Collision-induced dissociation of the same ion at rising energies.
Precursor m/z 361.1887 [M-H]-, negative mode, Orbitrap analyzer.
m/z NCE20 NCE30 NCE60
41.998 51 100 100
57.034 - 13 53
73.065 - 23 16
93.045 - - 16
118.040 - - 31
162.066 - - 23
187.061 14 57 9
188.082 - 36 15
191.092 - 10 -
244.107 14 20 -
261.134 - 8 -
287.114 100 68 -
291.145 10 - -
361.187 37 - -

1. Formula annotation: C18H26N4O4
2. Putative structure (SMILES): CC(C)C(=O)Nc1ncccc1C(=O)NC1CN(C(=O)OC(C)(C)C)C1
3. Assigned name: tert-butyl 3-[2-(2-methylpropanamido)pyridine-3-amido]azetidine-1-carboxylate
